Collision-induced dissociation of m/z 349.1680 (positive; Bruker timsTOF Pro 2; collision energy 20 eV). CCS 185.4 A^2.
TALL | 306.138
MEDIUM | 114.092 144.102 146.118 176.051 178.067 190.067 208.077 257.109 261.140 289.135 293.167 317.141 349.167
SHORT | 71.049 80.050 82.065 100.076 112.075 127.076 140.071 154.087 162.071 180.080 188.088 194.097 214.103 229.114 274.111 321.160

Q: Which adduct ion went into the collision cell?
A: [M+H]+
Q: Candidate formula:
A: C17H21FN4O3
Q: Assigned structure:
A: COCC1CC(OC)CN1C(=O)c1cn(-c2cc(C)cc(F)c2)nn1
